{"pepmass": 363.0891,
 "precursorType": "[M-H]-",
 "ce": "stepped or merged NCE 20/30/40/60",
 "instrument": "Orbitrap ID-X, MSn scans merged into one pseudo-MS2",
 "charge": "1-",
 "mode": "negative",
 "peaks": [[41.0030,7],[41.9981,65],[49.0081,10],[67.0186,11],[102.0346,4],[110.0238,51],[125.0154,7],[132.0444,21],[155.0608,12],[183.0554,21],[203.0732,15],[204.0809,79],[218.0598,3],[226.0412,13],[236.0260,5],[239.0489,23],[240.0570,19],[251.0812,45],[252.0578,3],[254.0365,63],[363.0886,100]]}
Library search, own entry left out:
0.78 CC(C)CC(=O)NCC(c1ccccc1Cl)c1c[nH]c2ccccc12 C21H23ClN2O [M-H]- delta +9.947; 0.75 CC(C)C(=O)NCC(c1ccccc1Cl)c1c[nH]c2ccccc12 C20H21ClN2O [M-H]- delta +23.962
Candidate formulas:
C16H19F3O4S (+2.1 ppm), C13H21ClN4O4S (-2.3 ppm), C11H15ClF2N8O2 (-3.0 ppm), C10H21FN2O9S (+3.3 ppm), C21H17ClN2O2 (-4.1 ppm); 68 CHNOPSFCl formulas within 5 ppm
Neutral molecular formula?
C21H17ClN2O2
Class-specific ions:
41.9981 = cyanate
Functional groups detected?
amide, benzene ring, indole, furan, aryl chloride
SMILES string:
O=C(NCC(c1ccccc1Cl)c1c[nH]c2ccccc12)c1ccco1
